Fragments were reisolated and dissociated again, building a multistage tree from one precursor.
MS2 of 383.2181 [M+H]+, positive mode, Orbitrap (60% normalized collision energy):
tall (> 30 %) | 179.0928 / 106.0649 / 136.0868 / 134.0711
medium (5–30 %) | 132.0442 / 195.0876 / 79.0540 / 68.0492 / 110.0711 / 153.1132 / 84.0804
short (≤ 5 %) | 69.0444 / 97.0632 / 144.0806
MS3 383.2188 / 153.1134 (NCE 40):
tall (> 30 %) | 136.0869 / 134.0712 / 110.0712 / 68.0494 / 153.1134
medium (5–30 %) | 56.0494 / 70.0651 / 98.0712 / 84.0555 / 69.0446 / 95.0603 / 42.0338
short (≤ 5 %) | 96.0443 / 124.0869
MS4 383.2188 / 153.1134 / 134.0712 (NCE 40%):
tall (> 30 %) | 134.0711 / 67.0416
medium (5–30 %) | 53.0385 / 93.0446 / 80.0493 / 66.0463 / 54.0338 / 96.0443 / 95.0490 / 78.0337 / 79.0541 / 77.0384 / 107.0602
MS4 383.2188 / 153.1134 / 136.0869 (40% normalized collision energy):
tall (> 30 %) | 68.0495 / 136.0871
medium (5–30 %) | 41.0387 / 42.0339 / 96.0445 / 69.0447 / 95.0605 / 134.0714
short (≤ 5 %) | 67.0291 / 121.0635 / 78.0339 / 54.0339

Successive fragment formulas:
C20H27N6O2+, minus C13H14N2O2 gives C7H13N4+, minus H5N gives C7H8N3+
C20H27N6O2+, minus C13H14N2O2 gives C7H13N4+, minus H3N gives C7H10N3+
formula: C20H26N6O2
smiles: Cc1nnc2n1CC(NC(=O)Nc1cccc(CN3CCCCC3=O)c1)CC2
